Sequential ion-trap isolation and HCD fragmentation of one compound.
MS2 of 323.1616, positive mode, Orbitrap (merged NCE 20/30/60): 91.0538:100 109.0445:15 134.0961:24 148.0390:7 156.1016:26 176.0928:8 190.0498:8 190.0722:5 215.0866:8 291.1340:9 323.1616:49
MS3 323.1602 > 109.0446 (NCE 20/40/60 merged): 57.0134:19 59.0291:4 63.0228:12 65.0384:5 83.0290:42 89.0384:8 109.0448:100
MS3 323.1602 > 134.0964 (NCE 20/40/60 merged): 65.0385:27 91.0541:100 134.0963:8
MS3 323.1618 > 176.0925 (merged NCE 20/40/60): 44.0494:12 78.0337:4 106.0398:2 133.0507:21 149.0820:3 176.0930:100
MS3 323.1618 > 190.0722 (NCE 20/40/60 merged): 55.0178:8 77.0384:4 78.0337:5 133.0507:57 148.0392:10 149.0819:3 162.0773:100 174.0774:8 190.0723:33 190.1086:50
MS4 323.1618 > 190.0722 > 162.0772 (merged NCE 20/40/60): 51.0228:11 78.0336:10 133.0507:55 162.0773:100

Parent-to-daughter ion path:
C17H19N6O+ -(C8H7N5O)-> C9H12N+
C17H19N6O+ -(C9H9NO)-> C8H10N5+
C17H19N6O+ -(C9H11N)-> C8H8N5O+ -(CO)-> C7H8N5+
adduct: [M+H]+
formula: C17H18N6O
smiles: c12cnn(C)c1ncnc2N1CCN(Cc2ccccc2)C(=O)C1
